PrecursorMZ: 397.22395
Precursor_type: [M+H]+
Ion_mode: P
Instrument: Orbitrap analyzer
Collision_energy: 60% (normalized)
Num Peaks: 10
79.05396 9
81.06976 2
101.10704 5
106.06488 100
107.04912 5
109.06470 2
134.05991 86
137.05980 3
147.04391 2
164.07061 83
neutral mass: 396.2161
precursor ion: C22H29N4O3+
fragments: 164.07061 C9H10NO2+; 134.05991 C8H8NO+; 106.06488 C7H8N+
formula: C22H28N4O3
rdbe: 11
groups: tertiary amine, urea, benzene ring, piperazine
smiles: Cc1ccc(NC(=O)NCC(c2ccc3c(c2)OCO3)N2CCN(C)CC2)cc1
